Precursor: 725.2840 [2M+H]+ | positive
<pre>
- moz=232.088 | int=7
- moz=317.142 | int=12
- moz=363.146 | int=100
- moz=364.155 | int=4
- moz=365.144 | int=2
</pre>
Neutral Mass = 362.1390
Formula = C17H19FN4O4
Fragments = 363.146 C17H20FN4O4+; 232.088 C12H11FN3O+
Smiles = C1COC(C(=O)O)CN1C(=O)c1nc(CCC)n(-c2ccccc2F)n1
Name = 4-[1-(2-fluorophenyl)-5-propyl-1H-1,2,4-triazole-3-carbonyl]morpholine-2-carboxylic acid
Instrument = Bruker timsTOF Pro 2
Collision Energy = stepped 20/40/60 eV
Ccs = 247.4
